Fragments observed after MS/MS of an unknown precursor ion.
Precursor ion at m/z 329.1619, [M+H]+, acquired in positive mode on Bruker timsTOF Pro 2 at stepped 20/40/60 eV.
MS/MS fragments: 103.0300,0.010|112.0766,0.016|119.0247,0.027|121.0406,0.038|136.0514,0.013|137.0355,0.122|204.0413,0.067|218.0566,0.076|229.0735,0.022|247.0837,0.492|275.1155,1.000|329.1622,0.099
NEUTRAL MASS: 328.1535
PRECURSOR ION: C17H21N4O3+
FRAGMENTS: 275.1155 C13H15N4O3+; 247.0837 C11H11N4O3+; 137.0355 C6H5N2O2+; 121.0406 C6H5N2O+
FORMULA: C17H20N4O3
RDBE: 10
GROUPS: amide, pyridine
SMILES: CNC(=O)C1(c2nc(-c3ccc(OCC4CC4)nc3)no2)CCC1
